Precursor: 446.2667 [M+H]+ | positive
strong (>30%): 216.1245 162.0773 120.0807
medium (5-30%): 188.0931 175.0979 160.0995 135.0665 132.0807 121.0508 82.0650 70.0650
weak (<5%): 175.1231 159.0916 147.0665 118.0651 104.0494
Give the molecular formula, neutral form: C25H31N7O
Q: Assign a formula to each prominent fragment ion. 216.1245 C11H14N5+; 188.0931 C9H10N5+; 162.0773 C7H8N5+; 135.0665 C6H7N4+; 132.0807 C9H10N+; 121.0508 C5H5N4+; 120.0807 C8H10N+; 70.0650 C4H8N+
Connectivity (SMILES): C1CN(c2ccccc2)CCN1CC#CCOC1CCN(c2ccc3nnc(C)n3n2)CC1
Instrument: Orbitrap ID-X
Which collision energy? 60% (normalized)
